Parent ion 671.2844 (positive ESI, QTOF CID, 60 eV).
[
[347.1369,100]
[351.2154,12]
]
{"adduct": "[2M+Na]+", "neutral_mass": "324.1474", "formula": "C19H20N2O3", "precursor_ion": "C38H40N4NaO6+", "fragments": "347.1369 C19H20N2NaO3+"}
